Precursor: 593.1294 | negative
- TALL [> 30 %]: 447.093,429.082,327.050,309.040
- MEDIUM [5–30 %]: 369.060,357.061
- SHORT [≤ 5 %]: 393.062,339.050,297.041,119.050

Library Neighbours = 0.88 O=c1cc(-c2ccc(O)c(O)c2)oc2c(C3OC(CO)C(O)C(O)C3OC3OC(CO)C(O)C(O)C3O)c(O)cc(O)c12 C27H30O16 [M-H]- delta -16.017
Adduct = [M-H]-
Neutral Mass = 594.1373
Candidate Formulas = C21H23ClF4N8O6 (+0.3 ppm), C30H26O13 (-1.1 ppm), C17H30ClF2N8O7PS (+2.4 ppm), C18H28F5N8O3PS2 (-2.8 ppm); 477 CHNOPSFCl formulas within 5 ppm
Formula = C30H26O13
Fragments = 447.093 C21H19O11-, 429.082 C21H17O10-, 369.060 C19H13O8-, 357.061 C18H13O8-, 339.050 C18H11O7-, 327.050 C17H11O7-, 309.040 C17H9O6-
Neutral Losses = C9H6O2 (a coumaroyl unit) to 447.093
Rdbe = 18
Class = Phenylpropanoids and polyketides / Flavonoids
Np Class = Shikimates and Phenylpropanoids / Flavonoids / Flavones
Groups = ester, phenol, alcohol, benzene ring
Name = Orientin-2''-O-p-trans-coumarate
Smiles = O=C(C=Cc1ccc(O)cc1)OC1C(c2c(O)cc(O)c3c(=O)cc(-c4ccc(O)c(O)c4)oc23)OC(CO)C(O)C1O
Main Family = Fabaceae
Instrument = Orbitrap ID-X
Collision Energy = NCE 30
